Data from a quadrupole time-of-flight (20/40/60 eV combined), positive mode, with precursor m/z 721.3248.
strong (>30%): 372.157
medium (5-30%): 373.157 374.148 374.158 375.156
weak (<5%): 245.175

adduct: [2M+Na]+
neutral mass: 349.1669
precursor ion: C34H48Cl2N10NaO2+
fragments: 245.175 C14H21N4+
formula: C17H24ClN5O
smiles: C1CC(CN(C)C(=O)c2cc(Cl)c[nH]2)C(c2ccnn2C)N(C)C1
